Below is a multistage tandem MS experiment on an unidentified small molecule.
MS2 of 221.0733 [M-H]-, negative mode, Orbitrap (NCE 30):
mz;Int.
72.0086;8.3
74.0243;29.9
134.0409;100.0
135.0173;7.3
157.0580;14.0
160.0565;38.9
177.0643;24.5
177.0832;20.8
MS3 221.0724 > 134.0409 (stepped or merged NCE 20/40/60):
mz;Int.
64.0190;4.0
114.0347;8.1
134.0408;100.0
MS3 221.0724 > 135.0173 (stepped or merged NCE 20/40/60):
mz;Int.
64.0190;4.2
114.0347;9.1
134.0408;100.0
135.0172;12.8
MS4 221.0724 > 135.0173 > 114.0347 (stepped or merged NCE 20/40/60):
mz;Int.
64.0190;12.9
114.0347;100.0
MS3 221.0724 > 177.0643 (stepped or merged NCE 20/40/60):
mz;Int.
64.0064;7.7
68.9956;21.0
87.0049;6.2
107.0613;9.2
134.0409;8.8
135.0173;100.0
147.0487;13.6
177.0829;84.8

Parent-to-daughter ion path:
C11H10FN2O2- -(C3H5NO2)-> C8H5FN-
formula: C11H11FN2O2
smiles: NC(Cc1c[nH]c2cc(F)ccc12)C(=O)O
name: 6-Fluoro-DL-tryptophan
